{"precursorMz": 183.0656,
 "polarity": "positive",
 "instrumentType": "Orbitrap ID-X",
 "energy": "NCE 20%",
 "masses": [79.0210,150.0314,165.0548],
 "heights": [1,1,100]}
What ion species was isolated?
[M+H]+
Which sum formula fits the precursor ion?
C9H11O4+
What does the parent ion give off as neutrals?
H2O (water) to 165.0548
Which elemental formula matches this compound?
C9H10O4
What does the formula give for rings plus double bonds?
5
Anyone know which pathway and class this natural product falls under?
Shikimates and Phenylpropanoids / Phenolic acids (C6-C1)
Name:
2,6-DIMETHOXYBENZOIC ACID
Structure, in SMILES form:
COc1cccc(OC)c1C(=O)O
Family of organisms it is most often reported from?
Hypoxidaceae
